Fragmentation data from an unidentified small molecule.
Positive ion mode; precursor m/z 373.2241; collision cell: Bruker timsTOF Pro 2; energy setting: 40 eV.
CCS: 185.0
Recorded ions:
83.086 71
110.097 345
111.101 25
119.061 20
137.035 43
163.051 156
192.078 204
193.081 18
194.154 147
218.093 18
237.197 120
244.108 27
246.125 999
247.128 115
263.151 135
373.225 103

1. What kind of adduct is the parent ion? [M+H]+
2. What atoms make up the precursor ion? C20H29N4O3+
3. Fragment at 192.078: C9H10N3O2+
4. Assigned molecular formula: C20H28N4O3
5. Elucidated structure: C1CCCC1CC(=O)NC1CCN(CCn2c(=O)oc3cccnc32)CC1
